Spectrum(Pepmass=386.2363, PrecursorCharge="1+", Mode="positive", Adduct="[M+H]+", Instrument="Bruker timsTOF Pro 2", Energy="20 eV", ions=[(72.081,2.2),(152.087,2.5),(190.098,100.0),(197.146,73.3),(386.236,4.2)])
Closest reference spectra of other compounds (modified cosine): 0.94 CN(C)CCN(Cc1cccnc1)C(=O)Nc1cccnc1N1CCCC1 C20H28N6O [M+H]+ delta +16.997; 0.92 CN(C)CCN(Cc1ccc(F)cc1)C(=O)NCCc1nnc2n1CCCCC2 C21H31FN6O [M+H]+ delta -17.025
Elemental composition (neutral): C21H28FN5O
Which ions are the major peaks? 197.146 C11H18FN2+; 190.098 C10H12N3O+
Putative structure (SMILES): CN(C)CCN(Cc1ccc(F)cc1)C(=O)Nc1cccnc1N1CCCC1
